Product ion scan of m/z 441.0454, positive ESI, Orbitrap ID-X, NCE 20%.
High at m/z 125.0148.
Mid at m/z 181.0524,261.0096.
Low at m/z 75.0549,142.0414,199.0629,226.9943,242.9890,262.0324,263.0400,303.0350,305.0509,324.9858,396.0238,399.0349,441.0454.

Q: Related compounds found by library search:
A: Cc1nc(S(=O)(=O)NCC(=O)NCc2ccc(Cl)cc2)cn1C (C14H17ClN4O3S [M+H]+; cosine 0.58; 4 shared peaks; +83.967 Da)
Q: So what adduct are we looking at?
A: [M+H]+
Q: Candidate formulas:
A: C17H17ClN4O4S2 (+0.3 ppm), C10H16F3N4O8PS (+0.6 ppm), C18H10ClFN8OS (+2.4 ppm); 191 CHNOPSFCl formulas within 5 ppm
Q: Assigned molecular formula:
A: C17H17ClN4O4S2
Q: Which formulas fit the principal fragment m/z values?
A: 261.0096 C9H10ClN2O3S+; 226.9943 C8H7N2O2S2+; 181.0524 C9H10ClN2+; 142.0414 C7H9ClN+; 125.0148 C7H6Cl+
Q: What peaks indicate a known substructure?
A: 125.0148 = chlorobenzyl
Q: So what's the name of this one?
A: N-[(2-CHLOROPHENYL)METHYL]-2-[2-METHYL-5-(5-METHYL-1,2,4-OXADIAZOL-3-YL)THIOPHENE-3-SULFONAMIDO]ACETAMIDE
Q: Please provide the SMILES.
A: Cc1nc(-c2cc(S(=O)(=O)NCC(=O)NCc3ccccc3Cl)c(C)s2)no1
